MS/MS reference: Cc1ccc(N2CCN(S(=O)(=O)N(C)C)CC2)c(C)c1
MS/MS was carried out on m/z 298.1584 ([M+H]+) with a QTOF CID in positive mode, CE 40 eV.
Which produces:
**>30%** 148.113
**5-30%** 146.097, 189.139
**<5%** 131.073, 132.081, 133.089, 134.096, 160.113
CCS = 165.0
